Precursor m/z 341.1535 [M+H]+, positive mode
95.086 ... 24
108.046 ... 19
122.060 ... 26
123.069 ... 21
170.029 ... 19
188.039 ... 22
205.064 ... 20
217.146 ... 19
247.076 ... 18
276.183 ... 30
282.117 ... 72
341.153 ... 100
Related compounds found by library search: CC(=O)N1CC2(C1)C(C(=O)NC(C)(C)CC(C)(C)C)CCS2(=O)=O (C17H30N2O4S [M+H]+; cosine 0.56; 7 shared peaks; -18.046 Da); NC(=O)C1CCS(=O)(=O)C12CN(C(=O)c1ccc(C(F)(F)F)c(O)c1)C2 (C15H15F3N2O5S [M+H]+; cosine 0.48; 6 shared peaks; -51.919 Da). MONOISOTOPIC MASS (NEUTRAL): 340.1457. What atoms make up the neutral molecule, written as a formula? C16H24N2O4S. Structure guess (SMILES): C1C(NC(=O)C2CCS(=O)(=O)C23CN(C(C)=O)C3)CC12CCC2. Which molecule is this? 2-acetyl-5,5-dioxo-N-{spiro[3.3]heptan-2-yl}-5lambda6-thia-2-azaspiro[3.4]octane-8-carboxamide. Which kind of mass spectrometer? Bruker timsTOF Pro 2. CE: stepped 20/40/60 eV. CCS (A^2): 212.7.
